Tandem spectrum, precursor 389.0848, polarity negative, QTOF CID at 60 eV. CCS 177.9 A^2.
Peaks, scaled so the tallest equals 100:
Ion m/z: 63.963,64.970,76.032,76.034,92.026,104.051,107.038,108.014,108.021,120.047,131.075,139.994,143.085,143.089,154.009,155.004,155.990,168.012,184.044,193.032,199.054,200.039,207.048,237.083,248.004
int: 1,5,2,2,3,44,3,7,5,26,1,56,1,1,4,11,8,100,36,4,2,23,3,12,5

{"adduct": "[M-H]-", "formula": "C15H22N2O6S2", "smiles": "CC1CC(C(=O)O)CN(S(=O)(=O)c2ccc(S(=O)(=O)N(C)C)cc2)C1"}
